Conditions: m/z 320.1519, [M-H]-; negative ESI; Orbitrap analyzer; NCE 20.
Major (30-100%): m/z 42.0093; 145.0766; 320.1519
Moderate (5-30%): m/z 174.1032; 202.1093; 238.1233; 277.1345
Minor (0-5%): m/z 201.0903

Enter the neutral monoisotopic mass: 321.1590
Which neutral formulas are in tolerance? C18H19N5O (+0.7 ppm), C14H24FNO6 (+1.3 ppm), C18H27NS2 (+2.1 ppm), C7H22ClF2N9O (-3.8 ppm), C16H24N3O2P (-4.5 ppm); 13 CHNOPSFCl formulas within 5 ppm
What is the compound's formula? C18H19N5O
What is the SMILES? Cc1ccc(-n2nnnc2CNC(=O)Cc2ccccc2)cc1C
